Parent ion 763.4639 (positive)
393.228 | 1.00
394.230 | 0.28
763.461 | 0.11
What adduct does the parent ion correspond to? [2M+Na]+. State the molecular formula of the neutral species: C21H30N4O2. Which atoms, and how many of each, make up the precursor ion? C42H60N8NaO4+. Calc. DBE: 9. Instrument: Bruker timsTOF Pro 2. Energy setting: 20 eV. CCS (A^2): 287.8.
